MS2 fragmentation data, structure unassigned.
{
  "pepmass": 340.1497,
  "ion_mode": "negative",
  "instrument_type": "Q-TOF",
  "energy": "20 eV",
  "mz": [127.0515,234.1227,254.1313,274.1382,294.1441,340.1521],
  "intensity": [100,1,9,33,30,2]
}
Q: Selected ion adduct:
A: [M+HCOO]-
Q: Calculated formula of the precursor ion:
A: C13H21F3N3O4-
Q: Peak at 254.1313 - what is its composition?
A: C12H17FN3O2-
Q: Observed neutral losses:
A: CH2O2 (formic acid from the adduct) to 294.1441
Q: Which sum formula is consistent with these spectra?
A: C12H20F3N3O2
Q: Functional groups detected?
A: amide, urea, trifluoromethyl
Q: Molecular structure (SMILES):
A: FC(F)(F)C(NC(=O)NCCNC(C)=O)C1CCCC1
Q: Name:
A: N-(2-{[(1-cyclopentyl-2,2,2-trifluoroethyl)carbamoyl]amino}ethyl)acetamide
